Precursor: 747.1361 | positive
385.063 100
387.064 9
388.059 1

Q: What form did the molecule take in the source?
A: [2M+Na]+
Q: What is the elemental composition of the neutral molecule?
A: C17H15FN2O4S
Q: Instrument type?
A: Bruker timsTOF Pro 2
Q: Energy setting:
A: stepped 20/40/60 eV
Q: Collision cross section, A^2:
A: 246.7
